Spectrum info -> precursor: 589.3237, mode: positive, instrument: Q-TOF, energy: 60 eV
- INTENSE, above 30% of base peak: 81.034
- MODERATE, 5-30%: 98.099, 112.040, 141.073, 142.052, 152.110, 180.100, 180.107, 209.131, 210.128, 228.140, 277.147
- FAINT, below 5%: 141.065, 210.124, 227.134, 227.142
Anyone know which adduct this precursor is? [2M+H]+. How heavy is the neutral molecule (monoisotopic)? 294.1580. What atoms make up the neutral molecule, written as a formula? C15H22N2O4. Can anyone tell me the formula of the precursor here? C30H45N4O8+. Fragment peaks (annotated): 180.100 C10H14NO2+, 141.065 C6H9N2O2+, 112.040 C5H6NO2+, 81.034 C5H5O+. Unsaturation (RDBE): 6. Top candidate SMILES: CCC(C)(O)CNC(=O)C1CC(=O)N(Cc2ccco2)C1. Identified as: 1-[(furan-2-yl)methyl]-N-(2-hydroxy-2-methylbutyl)-5-oxopyrrolidine-3-carboxamide.
